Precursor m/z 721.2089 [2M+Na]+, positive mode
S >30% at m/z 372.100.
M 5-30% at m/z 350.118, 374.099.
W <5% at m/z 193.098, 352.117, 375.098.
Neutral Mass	349.1096
Formula	C16H19N3O4S
Fragments	193.098 C10H13N2O2+
Smiles	Cc1cc(C(=O)N2CCCC(NS(=O)(=O)c3ccccc3)C2)on1
Instrument	Bruker timsTOF Pro 2
Collision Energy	40 eV
Ccs	249.1
